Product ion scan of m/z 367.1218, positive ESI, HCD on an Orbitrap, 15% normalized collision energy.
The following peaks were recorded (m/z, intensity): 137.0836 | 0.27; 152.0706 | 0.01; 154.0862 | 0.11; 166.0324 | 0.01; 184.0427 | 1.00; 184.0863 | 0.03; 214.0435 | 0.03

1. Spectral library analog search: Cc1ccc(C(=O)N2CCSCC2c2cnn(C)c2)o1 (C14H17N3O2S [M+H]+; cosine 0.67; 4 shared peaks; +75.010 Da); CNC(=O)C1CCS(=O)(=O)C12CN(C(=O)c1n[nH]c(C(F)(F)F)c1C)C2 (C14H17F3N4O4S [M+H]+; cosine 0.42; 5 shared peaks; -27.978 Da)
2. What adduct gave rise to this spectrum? [M+H]+
3. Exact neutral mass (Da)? 366.1150
4. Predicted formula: C19H18N4O2S
5. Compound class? Organoheterocyclic compounds > Benzimidazoles > Sulfinylbenzimidazoles
6. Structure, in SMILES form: COc1ccnc(C[S+]([O-])c2nc3ccc(-n4cccc4)cc3[nH]2)c1C
